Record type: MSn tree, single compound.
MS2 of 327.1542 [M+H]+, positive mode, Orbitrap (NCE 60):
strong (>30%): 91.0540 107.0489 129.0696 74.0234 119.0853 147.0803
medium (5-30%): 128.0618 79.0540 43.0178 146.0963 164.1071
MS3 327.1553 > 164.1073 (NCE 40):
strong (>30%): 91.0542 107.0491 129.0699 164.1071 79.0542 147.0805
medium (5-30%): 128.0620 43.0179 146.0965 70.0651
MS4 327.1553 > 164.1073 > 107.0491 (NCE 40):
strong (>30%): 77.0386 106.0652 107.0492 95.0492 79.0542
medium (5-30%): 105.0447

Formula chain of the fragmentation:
C15H23N2O6+ -(C5H9NO5)-> C10H14NO+ -(C3H7N)-> C7H7O+
formula	C15H22N2O6
smiles	CC(NC(=O)C(N)CC(O)C(=O)O)C(O)C12CC1CC=CC2=O
